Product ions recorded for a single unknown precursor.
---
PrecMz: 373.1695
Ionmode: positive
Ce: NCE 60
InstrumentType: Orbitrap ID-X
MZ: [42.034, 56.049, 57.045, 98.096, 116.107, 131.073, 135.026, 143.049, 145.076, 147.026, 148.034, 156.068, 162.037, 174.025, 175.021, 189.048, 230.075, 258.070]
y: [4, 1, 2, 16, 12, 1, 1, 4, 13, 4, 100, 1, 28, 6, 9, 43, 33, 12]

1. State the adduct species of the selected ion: [M+H]+
2. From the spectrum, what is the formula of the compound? C19H24N4O2S
3. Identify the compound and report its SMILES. Cc1cccc(C(c2sc3nc(C)nn3c2O)N2CC(C)OC(C)C2)c1
